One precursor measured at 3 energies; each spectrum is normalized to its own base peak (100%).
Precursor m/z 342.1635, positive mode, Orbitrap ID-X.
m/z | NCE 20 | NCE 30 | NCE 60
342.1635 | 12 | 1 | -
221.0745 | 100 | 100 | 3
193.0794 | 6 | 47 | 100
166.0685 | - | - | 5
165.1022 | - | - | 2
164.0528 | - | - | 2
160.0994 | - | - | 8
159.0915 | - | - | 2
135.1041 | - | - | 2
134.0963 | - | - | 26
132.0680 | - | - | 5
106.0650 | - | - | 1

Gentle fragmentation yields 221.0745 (C11H13N2OS+) as the main ion, while stronger fragmentation makes 193.0794 (C10H13N2S+) the main ion.
adduct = [M+H]+
fragments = 221.0745 C11H13N2OS+, 193.0794 C10H13N2S+, 134.0963 C9H12N+
formula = C19H23N3OS
smiles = Cc1ccc(C)c(NC(=O)CSc2nc(C)c3c(n2)CCCC3)c1
